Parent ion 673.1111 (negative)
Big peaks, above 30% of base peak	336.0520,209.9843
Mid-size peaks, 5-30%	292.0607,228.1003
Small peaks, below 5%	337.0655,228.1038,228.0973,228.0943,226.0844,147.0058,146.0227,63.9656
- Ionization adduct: [2M-H]-
- Calc. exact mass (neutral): 337.0596
- Which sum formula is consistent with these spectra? C13H14F3NO4S
- Annotated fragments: 209.9843 C6H3F3NO2S-
- State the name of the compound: 4-(3,4,5-trifluorobenzenesulfonamido)cyclohexane-1-carboxylic acid
- Proposed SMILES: Fc1cc(S(=O)(=O)NC2CCC(C(=O)O)CC2)cc(F)c1F
- Instrument: Bruker timsTOF Pro 2
- CE: 60 eV
- CCS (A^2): 233.1
